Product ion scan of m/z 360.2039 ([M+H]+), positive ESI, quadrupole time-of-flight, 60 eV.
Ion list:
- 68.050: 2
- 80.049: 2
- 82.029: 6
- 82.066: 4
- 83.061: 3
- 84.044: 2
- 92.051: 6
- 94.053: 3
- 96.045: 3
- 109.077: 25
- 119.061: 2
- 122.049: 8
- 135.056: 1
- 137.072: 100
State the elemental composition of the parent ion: C18H26N5O3+. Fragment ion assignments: 137.072 C7H9N2O+; 109.077 C6H9N2+; 94.053 C5H6N2+; 92.051 C6H6N+; 82.066 C5H8N+; 82.029 C4H4NO+. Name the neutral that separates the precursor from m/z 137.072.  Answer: C11H17N3O2. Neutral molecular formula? C18H25N5O3. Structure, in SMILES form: CCc1nn(C)cc1C(=O)N1CCCCC1c1nnc(C2CCCO2)o1. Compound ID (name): 1-(3-ethyl-1-methyl-1H-pyrazole-4-carbonyl)-2-{5-[(2R)-oxolan-2-yl]-1,3,4-oxadiazol-2-yl}piperidine.
